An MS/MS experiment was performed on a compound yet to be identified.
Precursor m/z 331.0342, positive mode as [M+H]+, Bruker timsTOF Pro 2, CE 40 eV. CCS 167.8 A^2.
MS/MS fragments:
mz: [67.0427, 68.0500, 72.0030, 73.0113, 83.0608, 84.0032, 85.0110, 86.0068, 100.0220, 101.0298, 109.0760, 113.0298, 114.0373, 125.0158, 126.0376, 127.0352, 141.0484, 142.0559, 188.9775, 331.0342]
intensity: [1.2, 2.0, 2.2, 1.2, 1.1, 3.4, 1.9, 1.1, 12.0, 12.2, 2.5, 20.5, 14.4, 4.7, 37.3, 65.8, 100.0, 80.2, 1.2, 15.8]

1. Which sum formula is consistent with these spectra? C13H15ClN2O2S2
2. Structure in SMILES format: Cc1nc(C)c(CNS(=O)(=O)c2cc(Cl)ccc2C)s1
3. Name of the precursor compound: 5-chloro-N-[(2,4-dimethyl-1,3-thiazol-5-yl)methyl]-2-methylbenzene-1-sulfonamide
